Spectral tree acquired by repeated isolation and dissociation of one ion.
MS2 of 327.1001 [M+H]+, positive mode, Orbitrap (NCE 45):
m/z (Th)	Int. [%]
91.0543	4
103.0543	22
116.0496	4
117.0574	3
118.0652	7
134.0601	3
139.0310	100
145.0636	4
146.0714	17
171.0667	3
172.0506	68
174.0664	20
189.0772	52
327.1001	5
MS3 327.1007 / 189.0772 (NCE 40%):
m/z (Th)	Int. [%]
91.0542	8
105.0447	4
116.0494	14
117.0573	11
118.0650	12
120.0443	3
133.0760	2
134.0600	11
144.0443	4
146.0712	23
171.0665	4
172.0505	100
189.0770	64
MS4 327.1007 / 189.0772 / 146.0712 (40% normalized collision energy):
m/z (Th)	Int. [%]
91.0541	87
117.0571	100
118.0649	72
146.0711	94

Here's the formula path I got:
C17H16ClN4O+, minus C8H7Cl gives C9H9N4O+, minus CHNO gives C8H8N3+
{"formula": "C17H15ClN4O", "smiles": "CC(NC(=O)c1cn[nH]c1-c1cccnc1)c1ccc(Cl)cc1"}
